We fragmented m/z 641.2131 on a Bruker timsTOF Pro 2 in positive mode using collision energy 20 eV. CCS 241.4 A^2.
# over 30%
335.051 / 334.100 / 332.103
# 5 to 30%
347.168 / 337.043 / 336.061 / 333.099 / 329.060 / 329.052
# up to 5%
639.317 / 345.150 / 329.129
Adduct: [2M+Na]+
Formula: C16H20ClNO3
